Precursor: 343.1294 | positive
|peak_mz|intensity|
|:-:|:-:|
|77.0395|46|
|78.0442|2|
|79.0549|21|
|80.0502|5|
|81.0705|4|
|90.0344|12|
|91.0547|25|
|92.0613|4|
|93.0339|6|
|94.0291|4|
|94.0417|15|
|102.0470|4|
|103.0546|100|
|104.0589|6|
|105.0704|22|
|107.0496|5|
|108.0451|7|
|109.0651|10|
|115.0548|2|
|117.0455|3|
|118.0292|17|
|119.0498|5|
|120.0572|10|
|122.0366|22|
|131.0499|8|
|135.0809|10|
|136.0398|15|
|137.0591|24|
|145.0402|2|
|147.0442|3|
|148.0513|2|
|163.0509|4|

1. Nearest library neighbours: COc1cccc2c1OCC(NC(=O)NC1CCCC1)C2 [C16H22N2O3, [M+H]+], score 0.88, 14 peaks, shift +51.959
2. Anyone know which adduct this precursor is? [M+H]+
3. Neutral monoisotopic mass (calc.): 342.1216
4. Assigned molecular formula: C18H18N2O5
5. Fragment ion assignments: 103.0546 C8H7+, 91.0547 C7H7+, 77.0395 C6H5+
6. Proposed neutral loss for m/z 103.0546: C10H12N2O5
7. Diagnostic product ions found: 91.0547 = benzyl/tropylium; 77.0395 = phenyl
8. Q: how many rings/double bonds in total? 11
9. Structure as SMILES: COc1cccc2c1OCC(NC(=O)c1ccc(C(=O)O)c(C)n1)C2
10. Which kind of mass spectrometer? Bruker timsTOF Pro 2
11. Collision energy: 60 eV
12. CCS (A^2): 187.4
